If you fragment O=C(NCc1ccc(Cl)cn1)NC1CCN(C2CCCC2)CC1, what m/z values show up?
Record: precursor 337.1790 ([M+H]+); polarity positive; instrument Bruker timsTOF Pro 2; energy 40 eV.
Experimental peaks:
Product m/z, relative abundance
69.070, 0.02
82.065, 0.04
84.081, 0.39
126.011, 0.34
127.087, 0.51
143.037, 0.12
152.144, 0.15
169.017, 0.07
195.150, 1.00
Ion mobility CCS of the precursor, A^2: 182.5
